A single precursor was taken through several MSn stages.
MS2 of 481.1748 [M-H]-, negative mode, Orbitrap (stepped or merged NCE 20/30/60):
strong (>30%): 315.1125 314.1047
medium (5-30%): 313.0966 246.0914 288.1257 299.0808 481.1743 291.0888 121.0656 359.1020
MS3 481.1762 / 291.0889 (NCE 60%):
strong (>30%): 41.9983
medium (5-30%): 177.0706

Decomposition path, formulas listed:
C29H25N2O5-, minus C11H12NO2 gives C18H13NO3-
Question: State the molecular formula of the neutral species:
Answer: C29H26N2O5
Question: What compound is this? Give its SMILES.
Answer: Cc1noc(-c2ccc(-c3ccc(C4(C(=O)O)CC4)cc3)cc2)c1NC(=O)OC(C)c1ccccc1
